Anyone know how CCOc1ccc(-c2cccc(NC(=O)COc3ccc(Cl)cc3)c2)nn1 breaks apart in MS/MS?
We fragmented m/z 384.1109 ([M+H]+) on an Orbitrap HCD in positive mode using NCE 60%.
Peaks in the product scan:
[113.0150,4][C6H6Cl+] [141.0100,6][C7H6ClO+] [186.0787,6] [187.0738,17][C10H9N3O+] [200.0817,10][C11H10N3O+] [215.1053,4][C12H13N3O+] [228.0766,100][C12H10N3O2+] [256.1079,22][C14H14N3O2+]
